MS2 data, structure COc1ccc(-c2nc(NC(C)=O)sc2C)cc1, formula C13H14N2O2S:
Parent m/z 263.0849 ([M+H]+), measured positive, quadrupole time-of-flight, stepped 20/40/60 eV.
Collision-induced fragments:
strong (>30%): 221.075 [C11H13N2OS+] 263.086 [C13H15N2O2S+]
medium (5-30%): 164.028 206.051 [C10H10N2OS+] 178.056 [C9H10N2S+] 177.044 103.055 163.027 179.054 149.006 146.073 150.027 135.026 145.071
weak (<5%): 151.034
Collision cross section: 159.5
